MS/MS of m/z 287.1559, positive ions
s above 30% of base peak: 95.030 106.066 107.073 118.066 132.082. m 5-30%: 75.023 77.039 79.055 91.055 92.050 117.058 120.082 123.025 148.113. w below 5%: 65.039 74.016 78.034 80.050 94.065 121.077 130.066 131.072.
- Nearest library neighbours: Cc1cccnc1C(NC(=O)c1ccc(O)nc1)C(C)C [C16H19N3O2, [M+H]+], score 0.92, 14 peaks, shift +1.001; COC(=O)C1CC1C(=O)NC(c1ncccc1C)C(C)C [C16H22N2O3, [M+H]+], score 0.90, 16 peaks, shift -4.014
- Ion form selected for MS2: [M+H]+
- Neutral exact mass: 286.1481
- Elemental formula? C17H19FN2O
- Write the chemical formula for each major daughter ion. 123.025 C7H4FO+, 107.073 C7H9N+, 95.030 C6H4F+, 92.050 C6H6N+, 75.023 C6H3+
- Which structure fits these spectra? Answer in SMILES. Cc1cccnc1C(NC(=O)c1ccccc1F)C(C)C
- Instrument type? Bruker timsTOF Pro 2
- Collision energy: 60 eV
- Collision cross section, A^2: 165.4
